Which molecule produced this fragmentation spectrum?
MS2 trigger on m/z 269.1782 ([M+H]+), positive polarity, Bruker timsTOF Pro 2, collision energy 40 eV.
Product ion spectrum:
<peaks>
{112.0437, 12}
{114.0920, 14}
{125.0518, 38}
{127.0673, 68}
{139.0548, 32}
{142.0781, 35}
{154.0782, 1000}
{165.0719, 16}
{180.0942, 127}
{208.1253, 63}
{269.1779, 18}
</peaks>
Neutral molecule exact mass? 268.1699
What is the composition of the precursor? C13H22FN4O+
Assign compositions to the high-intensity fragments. 180.0942 C9H11FN3+, 154.0782 C7H9FN3+, 127.0673 C6H8FN2+
Q: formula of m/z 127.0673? C6H8FN2+
Determine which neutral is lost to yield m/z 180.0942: C4H11NO
Chemical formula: C13H21FN4O
Total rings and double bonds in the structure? 5
Which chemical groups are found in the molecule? alcohol, secondary amine, aniline nitrogen, piperidine, pyrimidine, aryl fluoride
Structure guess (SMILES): CCc1ncnc(N2CCC(NCCO)CC2)c1F
